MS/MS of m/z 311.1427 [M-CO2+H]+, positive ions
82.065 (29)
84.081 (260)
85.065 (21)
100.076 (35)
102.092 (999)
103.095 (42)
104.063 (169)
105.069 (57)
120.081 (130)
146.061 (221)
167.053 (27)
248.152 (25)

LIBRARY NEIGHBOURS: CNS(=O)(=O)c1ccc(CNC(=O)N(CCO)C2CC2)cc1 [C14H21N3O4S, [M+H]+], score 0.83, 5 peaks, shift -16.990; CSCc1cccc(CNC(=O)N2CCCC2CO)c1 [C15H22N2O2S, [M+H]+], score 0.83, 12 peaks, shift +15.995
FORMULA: C16H22N2O5S
SMILES: O=C(O)c1cccc(OCCN2CCN(S(=O)(=O)C3CC3)CC2)c1
NAME: 3-{2-[4-(cyclopropanesulfonyl)piperazin-1-yl]ethoxy}benzoic acid
INSTRUMENT: Bruker timsTOF Pro 2
COLLISION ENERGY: 40 eV
CCS: 165.4
